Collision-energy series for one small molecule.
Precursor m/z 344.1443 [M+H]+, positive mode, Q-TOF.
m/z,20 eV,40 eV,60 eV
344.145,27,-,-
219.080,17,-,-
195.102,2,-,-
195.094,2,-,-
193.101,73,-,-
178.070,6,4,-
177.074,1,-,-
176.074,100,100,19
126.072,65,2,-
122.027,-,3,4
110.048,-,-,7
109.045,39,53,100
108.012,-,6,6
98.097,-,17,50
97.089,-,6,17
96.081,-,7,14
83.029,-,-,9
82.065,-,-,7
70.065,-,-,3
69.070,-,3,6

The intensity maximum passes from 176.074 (C7H14NO2S+) at low energy to 109.045 (C7H6F+) at high energy.
From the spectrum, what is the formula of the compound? C15H22FN3O3S
Putative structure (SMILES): CS(=O)(=O)N1CCC(CNC(=O)NCc2ccccc2F)CC1
